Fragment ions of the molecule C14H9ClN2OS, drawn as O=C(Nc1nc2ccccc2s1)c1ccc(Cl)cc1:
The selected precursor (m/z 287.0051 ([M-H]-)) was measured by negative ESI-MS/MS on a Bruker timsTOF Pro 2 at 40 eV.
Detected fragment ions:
+++ (>30%) | 148.010 [C7H4N2S-]
++ (5-30%) | 111.000 [C6H4Cl-]	150.002	287.005 [C14H8ClN2OS-]
CCS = 162.2
